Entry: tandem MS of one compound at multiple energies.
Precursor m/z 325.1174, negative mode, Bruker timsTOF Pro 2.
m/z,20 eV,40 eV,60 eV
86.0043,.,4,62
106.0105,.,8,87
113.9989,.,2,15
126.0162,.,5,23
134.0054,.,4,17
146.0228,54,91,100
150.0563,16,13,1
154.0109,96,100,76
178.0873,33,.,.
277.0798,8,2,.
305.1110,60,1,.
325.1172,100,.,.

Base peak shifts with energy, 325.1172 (C16H16F3N2O2-) first, then 146.0228 (C6H3F3N-) at the top of the ramp.
1. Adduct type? [M-H]-
2. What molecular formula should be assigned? C16H17F3N2O2
3. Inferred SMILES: C=CCC1(C(=O)NCC(=O)Nc2ccc(F)c(F)c2F)CCC1
